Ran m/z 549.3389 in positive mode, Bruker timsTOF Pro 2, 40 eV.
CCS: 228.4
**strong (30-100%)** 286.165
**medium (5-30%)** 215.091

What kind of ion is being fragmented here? [2M+Na]+
Monoisotopic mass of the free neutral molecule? 263.1746
Elemental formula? C13H21N5O
Fragmentation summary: 286.165 C13H21N5NaO+, 215.091 C9H12N4NaO+
Please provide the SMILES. Cc1cc(CNC(=O)N2CCCC2)nc(N(C)C)n1
Name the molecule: N-{[2-(dimethylamino)-6-methylpyrimidin-4-yl]methyl}pyrrolidine-1-carboxamide
